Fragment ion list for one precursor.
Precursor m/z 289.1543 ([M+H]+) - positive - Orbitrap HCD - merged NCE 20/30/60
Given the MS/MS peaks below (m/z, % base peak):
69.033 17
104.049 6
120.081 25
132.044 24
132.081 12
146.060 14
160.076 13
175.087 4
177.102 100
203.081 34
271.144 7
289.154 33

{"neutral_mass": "288.1474", "precursor_ion": "C16H21N2O3+", "fragments": "203.081 C11H11N2O2+; 177.102 C10H13N2O+; 132.044 C8H6NO+; 120.081 C8H10N+; 69.033 C4H5O+", "formula": "C16H20N2O3", "smiles": "CC1OCCC1C(=O)Nc1ccc2c(c1)C(=O)N(C)CC2"}
